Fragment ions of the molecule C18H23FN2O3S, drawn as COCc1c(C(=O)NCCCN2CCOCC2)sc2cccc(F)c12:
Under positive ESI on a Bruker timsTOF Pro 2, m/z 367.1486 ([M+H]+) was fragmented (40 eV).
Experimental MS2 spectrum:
strong (>30%): 248.054 [C13H11FNOS+] 220.023 [C11H7FNOS+] 193.012 [C10H6FOS+] 128.108 [C7H14NO+] 100.077 [C5H10NO+]
medium (5-30%): 250.070 [C13H13FNOS+] 223.022 [C11H8FO2S+] 222.024 126.092 [C7H12NO+]
weak (<5%): 335.122 [C17H20FN2O2S+] 252.067 195.008 165.018 [C9H6FS+] 114.092 [C6H12NO+]
CCS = 183.4
